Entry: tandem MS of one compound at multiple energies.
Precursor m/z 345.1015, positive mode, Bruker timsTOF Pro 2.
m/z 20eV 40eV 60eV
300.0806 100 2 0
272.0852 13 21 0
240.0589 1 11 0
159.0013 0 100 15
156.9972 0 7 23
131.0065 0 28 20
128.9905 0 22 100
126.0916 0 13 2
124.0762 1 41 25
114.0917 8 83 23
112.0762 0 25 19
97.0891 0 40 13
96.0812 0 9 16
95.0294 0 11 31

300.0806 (C14H16ClFNO3+) rules the low-energy spectrum, and 128.9905 (C6H3ClF+) rules the high-energy one.
{"adduct": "[M+H]+", "formula": "C15H18ClFN2O4", "name": "1-[2-(4-chloro-3-fluorophenoxy)acetyl]-2-(methoxymethyl)pyrrolidine-2-carboxamide", "smiles": "COCC1(C(N)=O)CCCN1C(=O)COc1ccc(Cl)c(F)c1"}
